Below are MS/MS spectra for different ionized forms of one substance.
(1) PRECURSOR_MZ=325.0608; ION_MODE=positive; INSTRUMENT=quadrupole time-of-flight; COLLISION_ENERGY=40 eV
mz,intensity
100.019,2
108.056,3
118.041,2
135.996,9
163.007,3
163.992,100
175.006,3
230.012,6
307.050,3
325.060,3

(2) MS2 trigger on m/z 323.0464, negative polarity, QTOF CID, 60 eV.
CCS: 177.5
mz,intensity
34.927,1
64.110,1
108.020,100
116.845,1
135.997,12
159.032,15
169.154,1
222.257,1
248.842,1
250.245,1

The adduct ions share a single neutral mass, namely 324.0535 from 325.0608 as [M+H]+, 324.0537 from 323.0464 as [M-H]-.
formula: C15H9ClN6O
fragments: from the [M+H]+ precursor, 230.012 C11H5ClN3O+, 163.992 C8H3ClNO+, 163.007 C8H4ClN2+, 135.996 C7H3ClN+
smiles: N#Cc1ccc(Cl)c(C(=O)Nc2cnn(-c3ncccn3)c2)c1
